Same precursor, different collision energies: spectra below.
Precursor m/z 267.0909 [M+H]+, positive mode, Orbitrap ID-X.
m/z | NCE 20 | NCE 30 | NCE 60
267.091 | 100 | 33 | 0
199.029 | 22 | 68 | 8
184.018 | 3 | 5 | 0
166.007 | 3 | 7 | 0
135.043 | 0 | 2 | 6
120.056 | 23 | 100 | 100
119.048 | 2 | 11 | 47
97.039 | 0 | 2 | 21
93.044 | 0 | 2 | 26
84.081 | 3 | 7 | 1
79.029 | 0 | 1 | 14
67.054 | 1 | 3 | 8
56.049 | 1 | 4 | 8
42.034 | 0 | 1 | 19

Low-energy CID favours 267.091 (C11H15N4O2S+), whereas high-energy CID favours 120.056 (C6H6N3+).
FORMULA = C11H14N4O2S
SMILES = CCC1CC1NS(=O)(=O)c1cnc2cccnn12
NAME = N-[(1R,2R)-2-ethylcyclopropyl]imidazo[1,2-b]pyridazine-3-sulfonamide
